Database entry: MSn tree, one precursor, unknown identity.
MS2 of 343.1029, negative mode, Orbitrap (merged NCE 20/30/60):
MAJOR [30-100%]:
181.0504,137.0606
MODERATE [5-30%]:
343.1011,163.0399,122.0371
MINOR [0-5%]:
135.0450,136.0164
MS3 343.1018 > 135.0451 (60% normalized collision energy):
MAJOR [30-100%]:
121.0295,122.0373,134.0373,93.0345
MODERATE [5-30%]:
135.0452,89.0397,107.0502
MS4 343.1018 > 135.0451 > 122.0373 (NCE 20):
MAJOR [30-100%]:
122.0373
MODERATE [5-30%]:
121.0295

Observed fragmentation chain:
C15H19O9- -(C7H12O7)-> C8H7O2- -(CH)-> C7H6O2-
Precursor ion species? [M-H]-
Formula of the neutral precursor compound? C15H20O9
Annotation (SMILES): O=C(O)CCc1cccc(O)c1OC1OC(CO)C(O)C(O)C1O
